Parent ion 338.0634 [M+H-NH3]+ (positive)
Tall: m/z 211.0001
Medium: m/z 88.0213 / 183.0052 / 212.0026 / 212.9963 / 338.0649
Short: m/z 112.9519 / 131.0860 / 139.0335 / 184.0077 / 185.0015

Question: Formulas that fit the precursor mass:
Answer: C17H17F2O4P (-1.6 ppm), C14H18N4O3S2 (+1.8 ppm), C22H11FN2O2 (+6.3 ppm); 129 CHNOPSFCl formulas within 10 ppm
Question: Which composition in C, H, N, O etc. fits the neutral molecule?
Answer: C14H18N4O3S2
Question: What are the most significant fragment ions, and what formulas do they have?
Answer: 211.0001 C8H7N2OS2+; 183.0052 C7H7N2S2+
Question: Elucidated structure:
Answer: CN(C)c1nc2sc(C(=O)NC3(C(N)=O)CCOCC3)cc2s1
Question: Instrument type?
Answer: Bruker timsTOF Pro 2
Question: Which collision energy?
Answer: stepped 20/40/60 eV
Question: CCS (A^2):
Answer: 177.9
